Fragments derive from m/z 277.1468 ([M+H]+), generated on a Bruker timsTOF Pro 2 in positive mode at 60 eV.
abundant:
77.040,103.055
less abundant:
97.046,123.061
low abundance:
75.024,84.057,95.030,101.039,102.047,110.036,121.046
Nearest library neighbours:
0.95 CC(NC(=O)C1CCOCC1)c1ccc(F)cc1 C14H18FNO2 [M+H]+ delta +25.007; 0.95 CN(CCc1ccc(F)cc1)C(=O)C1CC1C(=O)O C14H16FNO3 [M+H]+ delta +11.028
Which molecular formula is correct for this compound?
C14H17FN4O
What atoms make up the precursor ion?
C14H18FN4O+
Fragmentation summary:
123.061 C8H8F+; 110.036 C4H4N3O+; 97.046 C6H6F+
Assign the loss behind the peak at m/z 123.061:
C6H10N4O
Predicted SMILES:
CCN(C(=O)Nc1cn[nH]c1)C(C)c1ccc(F)cc1
